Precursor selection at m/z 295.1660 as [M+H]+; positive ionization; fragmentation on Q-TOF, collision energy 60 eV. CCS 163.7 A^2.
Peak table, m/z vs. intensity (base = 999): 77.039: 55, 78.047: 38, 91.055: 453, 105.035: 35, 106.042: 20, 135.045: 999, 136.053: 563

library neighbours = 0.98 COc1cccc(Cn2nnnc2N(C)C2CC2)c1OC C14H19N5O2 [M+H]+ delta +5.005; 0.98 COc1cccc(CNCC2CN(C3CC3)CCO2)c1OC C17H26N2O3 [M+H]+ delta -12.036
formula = C15H22N2O4
diagnostic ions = 91.055 = benzyl/tropylium; 77.039 = phenyl
rdbe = 6
groups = amide; methoxy; tertiary amine; benzene ring; morpholine
smiles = COc1cccc(CN2CCOC(C)C2C(N)=O)c1OC
